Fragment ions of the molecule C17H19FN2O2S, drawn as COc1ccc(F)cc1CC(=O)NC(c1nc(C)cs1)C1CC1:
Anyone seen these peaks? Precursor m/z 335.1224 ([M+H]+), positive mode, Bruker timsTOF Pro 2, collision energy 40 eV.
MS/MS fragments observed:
- abundant: 137.0297 150.0376 152.0534
- less abundant: 112.0220
- low abundance: 109.0454 119.0734 139.0559
